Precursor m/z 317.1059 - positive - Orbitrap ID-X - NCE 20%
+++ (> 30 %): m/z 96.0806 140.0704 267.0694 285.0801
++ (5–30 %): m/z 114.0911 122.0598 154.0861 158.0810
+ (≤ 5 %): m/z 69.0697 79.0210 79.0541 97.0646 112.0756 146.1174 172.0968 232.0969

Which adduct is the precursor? [M+H]+. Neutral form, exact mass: 316.0990. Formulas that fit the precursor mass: C10H17ClN8S (+0.3 ppm), C14H18ClFN2O3 (-1.2 ppm), C9H15F3N4O5 (-2.6 ppm); 27 CHNOPSFCl formulas within 5 ppm. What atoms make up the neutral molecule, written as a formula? C14H18ClFN2O3. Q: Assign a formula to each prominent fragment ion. 285.0801 C13H15ClFN2O2+; 267.0694 C13H13ClFN2O+; 158.0810 C7H12NO3+; 154.0861 C8H12NO2+; 140.0704 C7H10NO2+; 122.0598 C7H8NO+; 114.0911 C6H12NO+; 96.0806 C6H10N+. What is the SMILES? COC1(CO)CCN(C(=O)Nc2cccc(F)c2Cl)CC1.
